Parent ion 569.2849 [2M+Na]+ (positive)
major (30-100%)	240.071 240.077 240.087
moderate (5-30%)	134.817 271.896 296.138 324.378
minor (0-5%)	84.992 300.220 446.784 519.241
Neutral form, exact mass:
273.1477
Proposed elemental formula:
C15H19N3O2
Give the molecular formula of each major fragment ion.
296.138 C15H19N3NaO2+; 240.077 C13H10N3O2+
Identify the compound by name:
N-tert-butyl-3-methyl-N-[(pyridin-2-yl)methyl]-1,2-oxazole-5-carboxamide
Structure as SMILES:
Cc1cc(C(=O)N(Cc2ccccn2)C(C)(C)C)on1
Instrument:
Bruker timsTOF Pro 2
CE:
60 eV
Collision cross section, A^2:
241.4
